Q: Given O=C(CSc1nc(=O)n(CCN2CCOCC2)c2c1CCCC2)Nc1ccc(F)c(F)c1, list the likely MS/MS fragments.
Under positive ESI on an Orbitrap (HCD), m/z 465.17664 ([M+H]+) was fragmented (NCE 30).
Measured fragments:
114.09107 100 C6H12NO+
336.13776 6 C16H22N3O3S+
378.10828 7 C18H18F2N3O2S+
